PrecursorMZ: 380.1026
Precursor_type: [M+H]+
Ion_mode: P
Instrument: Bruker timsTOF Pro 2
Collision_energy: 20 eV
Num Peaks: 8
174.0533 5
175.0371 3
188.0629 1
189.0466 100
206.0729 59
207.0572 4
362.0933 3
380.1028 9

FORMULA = C18H13F4N3O2
SMILES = O=C(NC(CO)c1cc(F)c(F)c(F)c1)c1ccn(-c2ccccc2F)n1
